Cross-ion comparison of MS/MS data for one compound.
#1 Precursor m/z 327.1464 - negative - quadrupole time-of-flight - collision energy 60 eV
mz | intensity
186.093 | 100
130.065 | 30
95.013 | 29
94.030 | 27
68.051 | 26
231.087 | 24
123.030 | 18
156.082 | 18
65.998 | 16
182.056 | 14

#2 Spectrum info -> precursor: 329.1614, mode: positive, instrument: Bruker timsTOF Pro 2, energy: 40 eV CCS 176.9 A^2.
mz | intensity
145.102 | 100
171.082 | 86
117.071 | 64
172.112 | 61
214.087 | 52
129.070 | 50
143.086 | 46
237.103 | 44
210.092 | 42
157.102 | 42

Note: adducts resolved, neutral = 328.1537 from 327.1464 as [M-H]-; 328.1541 from 329.1614 as [M+H]+.
FORMULA: C17H20N4O3
FRAGMENTS: from the [M-H]- precursor, 231.087 C11H11N4O2-, 186.093 C12H12NO-, 130.065 C9H8N-, 123.030 C4H3N4O-, 68.051 C4H6N-
SMILES: O=C(NCC1CCCc2ccc(C(=O)O)cc21)c1cnnn1CC
